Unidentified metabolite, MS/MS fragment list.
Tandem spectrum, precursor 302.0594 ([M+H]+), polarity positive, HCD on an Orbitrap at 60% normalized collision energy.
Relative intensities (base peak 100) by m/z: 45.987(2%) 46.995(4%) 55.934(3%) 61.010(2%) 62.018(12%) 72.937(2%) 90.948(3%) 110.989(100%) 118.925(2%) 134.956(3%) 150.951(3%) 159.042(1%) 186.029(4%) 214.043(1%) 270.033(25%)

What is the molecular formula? C14H11N3O3S
2D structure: COC(=O)Nc1nc2ccc(C(=O)c3cccs3)cc2[nH]1
What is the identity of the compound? nocodazole
